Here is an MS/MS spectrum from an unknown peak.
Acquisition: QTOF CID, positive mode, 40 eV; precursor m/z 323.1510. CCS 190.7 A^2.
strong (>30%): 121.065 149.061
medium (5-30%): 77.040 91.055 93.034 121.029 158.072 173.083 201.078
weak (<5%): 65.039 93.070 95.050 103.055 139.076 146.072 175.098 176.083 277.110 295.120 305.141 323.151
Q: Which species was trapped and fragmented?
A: [M+H]+
Q: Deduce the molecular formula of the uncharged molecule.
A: C18H18N4O2
Q: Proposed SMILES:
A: CCOc1cccc(C(=O)Nc2cccc(-c3ncn(C)n3)c2)c1
Q: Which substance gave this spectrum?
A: 3-ethoxy-N-[3-(1-methyl-1H-1,2,4-triazol-3-yl)phenyl]benzamide
